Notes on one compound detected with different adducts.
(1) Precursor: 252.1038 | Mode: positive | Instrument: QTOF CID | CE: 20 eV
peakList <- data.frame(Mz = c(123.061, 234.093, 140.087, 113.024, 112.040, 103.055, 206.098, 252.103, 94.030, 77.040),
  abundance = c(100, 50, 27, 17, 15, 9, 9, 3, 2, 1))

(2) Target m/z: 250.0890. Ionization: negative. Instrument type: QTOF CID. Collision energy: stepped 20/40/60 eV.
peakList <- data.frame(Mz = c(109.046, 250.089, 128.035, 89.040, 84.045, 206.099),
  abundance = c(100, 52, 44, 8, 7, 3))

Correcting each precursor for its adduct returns 251.0965 from 252.1038 as [M+H]+, 251.0963 from 250.0890 as [M-H]-.
Q: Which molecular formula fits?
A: C13H14FNO3
Q: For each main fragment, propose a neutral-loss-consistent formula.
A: from the [M-H]- precursor, 128.035 C5H6NO3-; 109.046 C7H6F-; 89.040 C7H5-; 84.045 C4H6NO-
Q: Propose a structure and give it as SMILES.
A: O=C(O)C1CC1C(=O)NCCc1cccc(F)c1
